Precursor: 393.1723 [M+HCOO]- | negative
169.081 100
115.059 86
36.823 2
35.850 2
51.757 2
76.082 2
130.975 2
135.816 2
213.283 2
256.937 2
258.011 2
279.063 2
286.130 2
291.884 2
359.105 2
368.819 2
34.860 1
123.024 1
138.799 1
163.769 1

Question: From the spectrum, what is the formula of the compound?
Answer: C16H24N6OS
Question: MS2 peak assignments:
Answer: 169.081 C8H13N2S-
Question: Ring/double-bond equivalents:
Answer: 8
Question: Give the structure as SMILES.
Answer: CC(C)(C)c1nc(CNC(=O)NCCc2nnc3n2CCC3)cs1
Question: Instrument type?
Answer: Bruker timsTOF Pro 2
Question: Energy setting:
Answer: 60 eV
Question: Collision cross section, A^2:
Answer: 212.3
